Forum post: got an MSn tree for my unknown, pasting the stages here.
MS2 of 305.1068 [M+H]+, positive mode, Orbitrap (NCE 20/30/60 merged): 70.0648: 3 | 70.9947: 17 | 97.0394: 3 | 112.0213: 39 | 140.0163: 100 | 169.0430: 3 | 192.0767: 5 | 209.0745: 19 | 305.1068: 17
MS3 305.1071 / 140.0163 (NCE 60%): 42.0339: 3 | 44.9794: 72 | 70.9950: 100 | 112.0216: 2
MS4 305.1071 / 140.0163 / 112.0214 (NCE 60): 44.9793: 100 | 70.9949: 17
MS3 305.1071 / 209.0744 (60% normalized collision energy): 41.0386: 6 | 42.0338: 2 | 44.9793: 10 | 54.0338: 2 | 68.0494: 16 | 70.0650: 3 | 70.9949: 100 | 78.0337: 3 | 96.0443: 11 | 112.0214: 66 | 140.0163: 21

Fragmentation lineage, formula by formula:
C14H17N4O2S+, minus C8H11N3O gives C6H6NOS+, minus CO gives C5H6NS+
C14H17N4O2S+, minus C4H4N2O gives C10H13N2OS+
formula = C14H16N4O2S
smiles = Cc1nc(C)c(C(=O)N2CCC(Oc3cnccn3)C2)s1
